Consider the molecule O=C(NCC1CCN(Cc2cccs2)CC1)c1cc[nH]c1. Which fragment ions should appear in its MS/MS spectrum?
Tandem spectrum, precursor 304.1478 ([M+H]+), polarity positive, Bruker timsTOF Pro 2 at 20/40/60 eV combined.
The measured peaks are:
BIG PEAKS: [304.148 [C16H22N3OS+] / 97.011 [C5H5S+]]
MID-SIZE PEAKS: [211.127 [C11H19N2S+] / 206.129 [C11H16N3O+] / 94.029 [C5H4NO+]]
SMALL PEAKS: [194.100 [C11H16NS+] / 190.033 [C10H8NOS+] / 141.103 [C7H13N2O+] / 96.081 [C6H10N+]]
Collision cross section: 170.0
